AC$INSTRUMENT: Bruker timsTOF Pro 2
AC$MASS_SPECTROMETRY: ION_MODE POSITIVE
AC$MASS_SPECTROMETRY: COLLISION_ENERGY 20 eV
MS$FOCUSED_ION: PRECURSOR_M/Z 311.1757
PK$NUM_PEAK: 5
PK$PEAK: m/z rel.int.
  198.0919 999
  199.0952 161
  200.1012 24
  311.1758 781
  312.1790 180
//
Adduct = [M+H]+
Formula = C19H22N2O2
Name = [(1R,5S,6R)-3-({2-[(pyridin-2-yl)methoxy]phenyl}methyl)-3-azabicyclo[3.1.0]hexan-6-yl]methanol
Smiles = C1(CO)C2CN(Cc3ccccc3OCc3ccccn3)CC12
